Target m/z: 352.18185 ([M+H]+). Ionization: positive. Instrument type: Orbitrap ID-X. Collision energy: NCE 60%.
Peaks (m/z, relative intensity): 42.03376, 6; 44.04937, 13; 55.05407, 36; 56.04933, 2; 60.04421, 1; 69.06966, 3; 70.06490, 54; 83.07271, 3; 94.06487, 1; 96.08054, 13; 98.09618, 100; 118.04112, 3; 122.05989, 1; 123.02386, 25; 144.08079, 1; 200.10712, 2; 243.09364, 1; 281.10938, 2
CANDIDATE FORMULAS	C21H22FN3O (-0.3 ppm), C12H25N5O7 (-2.3 ppm), C8H21F4N9O2 (-2.4 ppm); 22 CHNOPSFCl formulas within 5 ppm
FORMULA	C21H22FN3O
CLASS	Indoles
SMILES	CN1CCC(c2c[nH]c3ccc(NC(=O)c4ccc(F)cc4)cc23)CC1
